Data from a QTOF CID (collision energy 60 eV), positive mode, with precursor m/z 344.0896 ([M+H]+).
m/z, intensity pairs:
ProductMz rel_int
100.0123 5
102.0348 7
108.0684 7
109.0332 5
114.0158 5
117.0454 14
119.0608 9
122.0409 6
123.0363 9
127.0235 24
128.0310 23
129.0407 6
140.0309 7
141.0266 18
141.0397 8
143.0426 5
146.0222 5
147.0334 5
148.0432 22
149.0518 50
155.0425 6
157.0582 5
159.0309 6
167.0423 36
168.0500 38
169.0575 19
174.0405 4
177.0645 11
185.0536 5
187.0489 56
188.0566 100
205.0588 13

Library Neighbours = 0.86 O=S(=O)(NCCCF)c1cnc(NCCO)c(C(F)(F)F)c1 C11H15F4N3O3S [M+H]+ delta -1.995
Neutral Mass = 343.0814
Formula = C11H16F3N3O4S
Fragments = 205.0588 C8H8F3N2O+; 187.0489 C8H6F3N2+; 177.0645 C7H8F3N2+; 169.0575 C8H7F2N2+; 128.0310 C6H4F2N+; 119.0608 C7H7N2+; 108.0684 C6H8N2+
Smiles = CN(CCO)S(=O)(=O)c1cnc(NCCO)c(C(F)(F)F)c1
